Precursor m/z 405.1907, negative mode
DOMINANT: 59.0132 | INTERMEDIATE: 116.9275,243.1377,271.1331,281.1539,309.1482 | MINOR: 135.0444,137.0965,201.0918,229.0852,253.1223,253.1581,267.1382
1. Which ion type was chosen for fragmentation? [M-H]-
2. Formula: C22H30O7
3. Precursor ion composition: C22H29O7-
4. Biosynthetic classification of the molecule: Terpenoids > Diterpenoids
5. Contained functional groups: ester, ketone, alcohol
6. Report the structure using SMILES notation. C1(O)C2CCC3C45COC(O)(C(O)C4C(C)(C)CCC5OC(C)=O)C13C(=O)C2=C
7. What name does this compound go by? Lasiokaurin
8. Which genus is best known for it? Isodon
9. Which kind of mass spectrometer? Orbitrap ID-X
10. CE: NCE 60
